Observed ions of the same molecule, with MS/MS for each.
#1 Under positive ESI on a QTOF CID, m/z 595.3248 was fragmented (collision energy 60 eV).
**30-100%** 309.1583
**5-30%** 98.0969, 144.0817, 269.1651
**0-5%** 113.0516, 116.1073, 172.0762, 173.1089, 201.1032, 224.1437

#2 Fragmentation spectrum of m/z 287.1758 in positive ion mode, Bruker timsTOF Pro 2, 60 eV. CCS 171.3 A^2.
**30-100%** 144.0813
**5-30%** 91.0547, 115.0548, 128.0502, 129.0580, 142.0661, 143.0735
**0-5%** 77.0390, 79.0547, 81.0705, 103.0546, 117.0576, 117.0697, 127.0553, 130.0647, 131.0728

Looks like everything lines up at 286.1678 from 595.3248 as [2M+Na]+; 286.1685 from 287.1758 as [M+H]+ neutral.
- What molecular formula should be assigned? C17H22N2O2
- Fragment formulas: from the [2M+Na]+ precursor, 309.1583 C17H22N2NaO2+, 269.1651 C17H21N2O+, 201.1032 C12H13N2O+, 144.0817 C10H10N+, 98.0969 C6H12N+
- Proposed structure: Cc1ccc2c(CC(=O)NCC3CCCC3O)c[nH]c2c1
- Best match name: N-[(2-hydroxycyclopentyl)methyl]-2-(6-methyl-1H-indol-3-yl)acetamide
